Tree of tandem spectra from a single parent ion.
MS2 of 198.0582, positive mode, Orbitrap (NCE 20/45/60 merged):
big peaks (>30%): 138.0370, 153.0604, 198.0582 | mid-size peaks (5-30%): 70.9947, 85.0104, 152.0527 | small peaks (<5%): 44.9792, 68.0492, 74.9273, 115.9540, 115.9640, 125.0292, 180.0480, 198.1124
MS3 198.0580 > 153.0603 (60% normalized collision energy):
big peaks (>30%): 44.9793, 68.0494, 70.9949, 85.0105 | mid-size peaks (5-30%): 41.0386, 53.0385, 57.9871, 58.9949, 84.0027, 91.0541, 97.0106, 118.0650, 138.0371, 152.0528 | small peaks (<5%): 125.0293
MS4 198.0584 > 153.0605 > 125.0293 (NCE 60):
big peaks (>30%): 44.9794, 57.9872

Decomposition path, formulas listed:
C9H12NO2S+ -(CHO2)-> C8H11NS+ -(C2H4)-> C6H7NS+
{"adduct": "[M+H]+", "formula": "C9H11NO2S", "smiles": "Cc1nc(C2CC2)sc1CC(=O)O"}
